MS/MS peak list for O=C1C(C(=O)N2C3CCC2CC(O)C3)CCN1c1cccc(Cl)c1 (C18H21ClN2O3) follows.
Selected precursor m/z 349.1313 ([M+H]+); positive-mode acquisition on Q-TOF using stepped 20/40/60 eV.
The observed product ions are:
ProductMz | int | Annotation
---: | ---: | ---:
106.0654 | 100 | C7H8N+
349.1322 | 51 | C18H22ClN2O3+
155.0278 | 50 | 
176.1078 | 34 | C11H14NO+
194.0373 | 16 | C10H9ClNO+
222.0319 | 12 | C11H9ClNO2+
128.1072 | 12 | C7H14NO+
93.0702 | 11 | C7H9+
77.0386 | 10 | C6H5+
239.0588 | 8 | C11H12ClN2O2+
91.0545 | 7 | C7H7+
138.0109 | 6 | C7H5ClN+
130.0654 | 5 | C9H8N+
166.0422 | 4 | C9H9ClN+
110.0966 | 4 | C7H12N+
131.0732 | 4 | C9H9N+
